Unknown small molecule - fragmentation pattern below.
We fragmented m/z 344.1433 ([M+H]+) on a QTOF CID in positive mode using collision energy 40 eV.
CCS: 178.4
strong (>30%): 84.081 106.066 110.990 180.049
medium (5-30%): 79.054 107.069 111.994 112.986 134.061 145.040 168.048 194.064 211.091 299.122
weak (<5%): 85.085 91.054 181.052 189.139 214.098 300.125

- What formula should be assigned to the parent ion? C18H22N3O2S+
- Assign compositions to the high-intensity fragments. 110.990 C5H3OS+, 106.066 C7H8N+, 84.081 C5H10N+
- Formula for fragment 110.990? C5H3OS+
- Give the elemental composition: C18H21N3O2S
- rdbe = 10
- Please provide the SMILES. NC(=O)C(c1ccccc1)N1CCCN(C(=O)c2ccsc2)CC1
